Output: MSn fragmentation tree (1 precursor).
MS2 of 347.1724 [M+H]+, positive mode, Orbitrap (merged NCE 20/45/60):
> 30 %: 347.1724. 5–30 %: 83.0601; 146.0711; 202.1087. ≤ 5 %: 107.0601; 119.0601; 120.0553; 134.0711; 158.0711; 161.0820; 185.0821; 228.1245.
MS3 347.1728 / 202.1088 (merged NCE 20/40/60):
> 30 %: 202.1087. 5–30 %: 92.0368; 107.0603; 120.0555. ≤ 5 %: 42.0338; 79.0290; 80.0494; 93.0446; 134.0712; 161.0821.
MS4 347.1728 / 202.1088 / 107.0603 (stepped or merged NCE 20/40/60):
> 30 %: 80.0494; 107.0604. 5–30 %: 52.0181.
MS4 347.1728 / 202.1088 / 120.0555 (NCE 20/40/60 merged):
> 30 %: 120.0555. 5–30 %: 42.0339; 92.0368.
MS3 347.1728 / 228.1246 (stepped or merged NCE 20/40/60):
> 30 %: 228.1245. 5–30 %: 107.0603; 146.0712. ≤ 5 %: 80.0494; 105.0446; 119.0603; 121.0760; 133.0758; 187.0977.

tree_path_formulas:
C18H19N8+, minus C8H7N3 gives C10H12N5+, minus C4H5N3 gives C6H7N2+
C18H19N8+, minus C8H7N3 gives C10H12N5+, minus C4H6N2 gives C6H6N3+
C18H19N8+, minus C6H5N3 gives C12H14N5+
Formula: C18H18N8
Proposed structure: Cc1ccn(-c2ccc(N3CCN(c4cccnc4C#N)CC3)nn2)n1
